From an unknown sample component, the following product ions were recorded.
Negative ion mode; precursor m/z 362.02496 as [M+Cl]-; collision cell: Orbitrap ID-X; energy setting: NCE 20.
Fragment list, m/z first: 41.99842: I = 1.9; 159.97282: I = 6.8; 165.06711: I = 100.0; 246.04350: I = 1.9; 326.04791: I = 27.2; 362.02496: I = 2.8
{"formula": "C14H15Cl2N3O2", "groups": "alcohol, urea, benzene ring, aryl chloride", "smiles": "Cn1cccc1C(O)CNC(=O)Nc1ccc(Cl)c(Cl)c1"}
